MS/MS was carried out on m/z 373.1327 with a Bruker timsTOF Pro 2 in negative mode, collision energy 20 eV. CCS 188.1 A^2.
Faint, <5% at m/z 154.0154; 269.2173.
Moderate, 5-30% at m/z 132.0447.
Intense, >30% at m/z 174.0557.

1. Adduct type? [M+Cl]-
2. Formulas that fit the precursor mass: C20H22N2O3 (+0.8 ppm), C17H29ClF2S (-4.0 ppm), C20H25ClF2 (+6.0 ppm); 45 CHNOPSFCl formulas within 10 ppm
3. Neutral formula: C20H22N2O3
4. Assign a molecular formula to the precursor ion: C20H22ClN2O3-
5. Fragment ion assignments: 174.0557 C10H8NO2-; 132.0447 C8H6NO-
6. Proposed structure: CCC1CN(C(=O)Cc2ccccc2NC(C)=O)c2ccccc2O1
